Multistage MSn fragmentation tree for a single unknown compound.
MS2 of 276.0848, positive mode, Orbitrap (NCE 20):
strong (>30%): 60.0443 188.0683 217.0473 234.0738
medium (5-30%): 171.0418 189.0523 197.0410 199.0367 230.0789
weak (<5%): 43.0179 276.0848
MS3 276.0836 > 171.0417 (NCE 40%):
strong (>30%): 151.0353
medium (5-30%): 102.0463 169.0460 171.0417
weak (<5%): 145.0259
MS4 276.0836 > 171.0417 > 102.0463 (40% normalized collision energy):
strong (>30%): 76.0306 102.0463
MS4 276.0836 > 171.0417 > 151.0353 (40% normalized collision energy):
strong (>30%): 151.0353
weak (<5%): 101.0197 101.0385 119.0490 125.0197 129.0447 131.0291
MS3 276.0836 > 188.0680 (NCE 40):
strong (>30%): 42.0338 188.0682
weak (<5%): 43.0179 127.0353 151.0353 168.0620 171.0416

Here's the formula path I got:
C12H13F3NO3+ -(C3H7NO3)-> C9H6F3+ -(CF3)-> C8H6+
C12H13F3NO3+ -(C3H7NO3)-> C9H6F3+ -(FH)-> C9H5F2+
C12H13F3NO3+ -(C3H4O3)-> C9H9F3N+
ADDUCT	[M+H]+
FORMULA	C12H12F3NO3
SMILES	CC(=O)NC(C)(C(=O)O)c1cccc(C(F)(F)F)c1
